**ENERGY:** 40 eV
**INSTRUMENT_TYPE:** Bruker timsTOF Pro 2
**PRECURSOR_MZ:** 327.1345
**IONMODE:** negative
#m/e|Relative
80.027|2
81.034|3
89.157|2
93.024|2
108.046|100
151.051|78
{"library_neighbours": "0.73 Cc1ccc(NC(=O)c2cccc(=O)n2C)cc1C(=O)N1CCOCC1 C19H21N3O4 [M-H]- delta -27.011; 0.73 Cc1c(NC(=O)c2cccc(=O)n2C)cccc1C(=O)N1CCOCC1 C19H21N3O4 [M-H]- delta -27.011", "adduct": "[M-H]-", "formula": "C18H20N2O4", "fragments": "151.051 C7H7N2O2-; 108.046 C6H6NO-", "smiles": "CCC(CNC(=O)c1cccc(=O)n1C)(C(=O)O)c1ccccc1"}
